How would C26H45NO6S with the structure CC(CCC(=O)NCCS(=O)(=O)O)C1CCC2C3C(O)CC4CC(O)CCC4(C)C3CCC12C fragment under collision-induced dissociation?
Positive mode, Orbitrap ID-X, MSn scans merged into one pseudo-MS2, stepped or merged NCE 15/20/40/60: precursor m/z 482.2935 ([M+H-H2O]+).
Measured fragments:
[55.0541, 22] (C4H7+)
[79.0541, 16] (C6H7+)
[81.0696, 29] (C6H9+)
[93.0696, 40] (C7H9+)
[95.0852, 26] (C7H11+)
[105.0696, 28] (C8H9+)
[107.0854, 31] (C8H11+)
[119.0850, 30] (C9H11+)
[121.1009, 26] (C9H13+)
[126.0217, 100] (C2H8NO3S+)
[133.1010, 32] (C10H13+)
[135.1167, 17] (C10H15+)
[145.1009, 20] (C11H13+)
[147.1167, 24] (C11H15+)
[161.1323, 16] (C12H17+)
[201.1637, 20] (C15H21+)
[208.0637, 22] (C7H14NO4S+)
[215.1793, 21] (C16H23+)
[339.2674, 22] (C24H35O+)
[464.2834, 57] (C26H42NO4S+)
